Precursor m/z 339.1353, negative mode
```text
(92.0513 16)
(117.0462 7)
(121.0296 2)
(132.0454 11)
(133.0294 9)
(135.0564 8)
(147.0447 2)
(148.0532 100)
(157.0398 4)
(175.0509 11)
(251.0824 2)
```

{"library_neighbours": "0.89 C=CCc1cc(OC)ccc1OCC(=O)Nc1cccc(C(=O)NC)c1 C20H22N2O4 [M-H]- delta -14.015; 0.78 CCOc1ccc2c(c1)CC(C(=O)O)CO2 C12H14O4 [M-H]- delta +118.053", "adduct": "[M-H]-", "formula": "C19H20N2O4", "smiles": "C=CCc1cc(OC)ccc1OCC(=O)Nc1ccc(C(N)=O)cc1", "instrument": "Bruker timsTOF Pro 2", "collision_energy": "60 eV", "ccs": "191.8"}
